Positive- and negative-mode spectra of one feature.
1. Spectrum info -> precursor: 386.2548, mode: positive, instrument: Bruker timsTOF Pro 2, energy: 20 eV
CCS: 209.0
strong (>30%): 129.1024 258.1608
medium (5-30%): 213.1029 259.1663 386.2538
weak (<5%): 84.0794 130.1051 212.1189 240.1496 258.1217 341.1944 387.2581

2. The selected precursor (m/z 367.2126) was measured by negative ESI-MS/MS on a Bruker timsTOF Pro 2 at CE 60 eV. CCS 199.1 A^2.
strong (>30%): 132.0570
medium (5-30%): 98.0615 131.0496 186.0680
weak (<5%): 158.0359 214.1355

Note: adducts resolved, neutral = 368.2210 from 386.2548 as [M+NH4]+, 368.2199 from 367.2126 as [M-H]-.
Formula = C21H28N4O2
Fragments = from the [M+NH4]+ precursor, 258.1608 C15H20N3O+, 213.1029 C13H13N2O+, 129.1024 C6H13N2O+
Smiles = CC1CC1C(=O)NCCC(=O)Nc1nc2ccccc2n1C1CCCCC1
